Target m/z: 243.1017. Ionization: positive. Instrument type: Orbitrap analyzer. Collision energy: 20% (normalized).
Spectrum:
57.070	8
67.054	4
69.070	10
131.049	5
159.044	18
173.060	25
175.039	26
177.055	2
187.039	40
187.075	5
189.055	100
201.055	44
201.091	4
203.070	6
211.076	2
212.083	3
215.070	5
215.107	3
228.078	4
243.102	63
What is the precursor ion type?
[M+H-H2O]+
What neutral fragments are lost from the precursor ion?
C4H8 (butene) to 187.039
Elemental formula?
C15H16O4
Proposed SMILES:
COc1ccc2ccc(=O)oc2c1CC=C(C)CO
What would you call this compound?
Micromarin F
Known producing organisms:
Micromelum minutum
